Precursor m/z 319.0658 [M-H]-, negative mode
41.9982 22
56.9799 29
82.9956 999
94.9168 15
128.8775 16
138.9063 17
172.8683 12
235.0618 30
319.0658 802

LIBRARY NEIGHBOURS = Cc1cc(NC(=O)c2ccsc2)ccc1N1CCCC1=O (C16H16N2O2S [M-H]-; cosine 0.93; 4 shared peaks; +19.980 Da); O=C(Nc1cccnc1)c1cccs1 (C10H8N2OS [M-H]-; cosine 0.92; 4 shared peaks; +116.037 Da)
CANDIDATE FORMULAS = C17H12N4OS (-0.3 ppm), C7H16ClF2N6O2P (+0.6 ppm), C9H14ClFN8S (-1.2 ppm), C8H12F4N4O5 (-4.1 ppm); 37 CHNOPSFCl formulas within 5 ppm
FORMULA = C17H12N4OS
FRAGMENTS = 235.0618 C13H7N4O-; 82.9956 C4H3S-
GROUPS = amide; benzene ring; thiophene
SMILES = O=C(Nc1ccc2nn(-c3ccccc3)nc2c1)c1cccs1
INSTRUMENT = Orbitrap ID-X
COLLISION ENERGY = merged NCE 20/45/60
